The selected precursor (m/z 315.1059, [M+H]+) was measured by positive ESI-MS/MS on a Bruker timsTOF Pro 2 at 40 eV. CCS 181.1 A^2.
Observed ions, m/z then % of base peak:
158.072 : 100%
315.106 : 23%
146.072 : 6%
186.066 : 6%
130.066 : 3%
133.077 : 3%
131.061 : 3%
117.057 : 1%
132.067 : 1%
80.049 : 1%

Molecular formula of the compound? C16H12F2N4O. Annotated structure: O=C(Cn1nccc1-c1ccncc1)Nc1ccc(F)c(F)c1.
